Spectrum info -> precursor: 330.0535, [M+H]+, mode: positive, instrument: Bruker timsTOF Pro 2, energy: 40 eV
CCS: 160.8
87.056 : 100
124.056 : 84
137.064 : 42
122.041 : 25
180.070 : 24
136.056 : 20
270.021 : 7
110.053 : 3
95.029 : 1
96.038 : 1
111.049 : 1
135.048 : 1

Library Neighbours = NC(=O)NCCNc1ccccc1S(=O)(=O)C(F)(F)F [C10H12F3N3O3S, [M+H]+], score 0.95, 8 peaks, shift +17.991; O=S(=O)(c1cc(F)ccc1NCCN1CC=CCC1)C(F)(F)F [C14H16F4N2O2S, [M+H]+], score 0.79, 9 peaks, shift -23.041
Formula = C10H11F4N3O3S
Rdbe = 5
Groups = sulfone; aniline nitrogen; urea; benzene ring; trifluoromethyl; aryl fluoride
Smiles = c1(S(=O)(=O)C(F)(F)F)cc(F)ccc1NCCNC(N)=O
